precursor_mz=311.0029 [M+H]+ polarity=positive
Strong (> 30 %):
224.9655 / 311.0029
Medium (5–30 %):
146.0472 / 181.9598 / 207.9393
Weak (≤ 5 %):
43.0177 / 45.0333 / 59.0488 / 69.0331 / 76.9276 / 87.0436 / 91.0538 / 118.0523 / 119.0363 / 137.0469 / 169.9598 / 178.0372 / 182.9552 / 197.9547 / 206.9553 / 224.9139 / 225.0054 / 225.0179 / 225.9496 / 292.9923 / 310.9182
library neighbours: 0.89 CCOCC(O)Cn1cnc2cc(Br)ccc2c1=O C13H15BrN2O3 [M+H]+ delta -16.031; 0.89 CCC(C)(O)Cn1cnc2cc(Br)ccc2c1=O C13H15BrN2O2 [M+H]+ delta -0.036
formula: C12H11BrN2O3
precursor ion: C12H12BrN2O3+
fragments: 224.9655 C8H6BrN2O+, 207.9393 C8H3BrNO+, 146.0472 C8H6N2O+
name: 3-(6-Bromo-4-oxoquinazolin-3(4H)-yl)-2-methylpropanoic acid
smiles: CC(Cn1cnc2ccc(Br)cc2c1=O)C(=O)O
instrument: Orbitrap ID-X
collision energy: stepped or merged NCE 20/45/60
